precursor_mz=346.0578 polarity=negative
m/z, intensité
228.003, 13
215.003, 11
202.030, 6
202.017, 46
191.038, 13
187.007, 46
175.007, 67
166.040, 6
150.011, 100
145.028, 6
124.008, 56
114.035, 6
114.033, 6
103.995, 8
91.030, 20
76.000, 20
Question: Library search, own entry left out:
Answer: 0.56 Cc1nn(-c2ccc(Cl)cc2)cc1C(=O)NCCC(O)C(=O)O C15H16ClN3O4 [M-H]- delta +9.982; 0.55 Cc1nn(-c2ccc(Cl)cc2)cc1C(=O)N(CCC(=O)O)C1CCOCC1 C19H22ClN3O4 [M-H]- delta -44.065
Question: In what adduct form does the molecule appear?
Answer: [M-H]-
Question: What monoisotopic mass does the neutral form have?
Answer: 347.0648
Question: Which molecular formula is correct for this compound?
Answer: C14H13ClF3N3O2
Question: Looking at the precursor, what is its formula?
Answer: C14H12ClF3N3O2-
Question: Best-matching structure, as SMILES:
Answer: c1cc(-n2cc(C(=O)NC(CO)C(F)(F)F)c(C)n2)ccc1Cl
Question: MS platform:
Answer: Bruker timsTOF Pro 2
Question: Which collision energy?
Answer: 60 eV
Question: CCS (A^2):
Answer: 177.0
